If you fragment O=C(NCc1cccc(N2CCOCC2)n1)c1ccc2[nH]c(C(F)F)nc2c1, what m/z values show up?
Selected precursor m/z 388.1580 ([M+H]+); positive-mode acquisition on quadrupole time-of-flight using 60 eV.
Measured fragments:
INTENSE [above 30% of base peak] | 167.0417 [C8H5F2N2+] / 195.0369 [C9H5F2N2O+]
MODERATE [5-30%] | 106.0655 / 116.0371 / 117.0450 [C7H5N2+] / 120.0685 / 133.0765 [C8H9N2+] / 140.0309 / 147.0357 [C8H4FN2+] / 175.0306 [C9H4FN2O+] / 177.1024 [C10H13N2O+] / 195.0475
Ion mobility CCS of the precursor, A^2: 195.3
